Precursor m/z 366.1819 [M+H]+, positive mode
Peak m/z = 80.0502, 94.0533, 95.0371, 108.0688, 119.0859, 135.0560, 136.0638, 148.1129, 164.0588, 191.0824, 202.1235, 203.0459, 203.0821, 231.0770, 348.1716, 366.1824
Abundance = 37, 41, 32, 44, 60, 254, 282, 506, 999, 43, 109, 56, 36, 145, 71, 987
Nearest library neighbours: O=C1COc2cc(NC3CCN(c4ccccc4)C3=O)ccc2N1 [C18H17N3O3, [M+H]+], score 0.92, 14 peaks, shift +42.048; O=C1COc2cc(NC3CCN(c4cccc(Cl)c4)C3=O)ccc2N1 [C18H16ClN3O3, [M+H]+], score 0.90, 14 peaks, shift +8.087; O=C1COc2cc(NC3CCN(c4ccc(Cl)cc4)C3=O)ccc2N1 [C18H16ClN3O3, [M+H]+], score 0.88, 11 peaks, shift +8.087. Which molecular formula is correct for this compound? C21H23N3O3. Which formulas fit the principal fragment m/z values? 348.1716 C21H22N3O2+; 231.0770 C12H11N2O3+; 202.1235 C13H16NO+; 164.0588 C8H8N2O2+; 148.1129 C10H14N+; 136.0638 C7H8N2O+; 135.0560 C7H7N2O+; 119.0859 C9H11+. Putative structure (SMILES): Cc1cc(C)c(N2CCC(Nc3ccc4c(c3)OCC(=O)N4)C2=O)c(C)c1. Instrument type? Bruker timsTOF Pro 2. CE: stepped 20/40/60 eV. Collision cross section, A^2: 193.8.
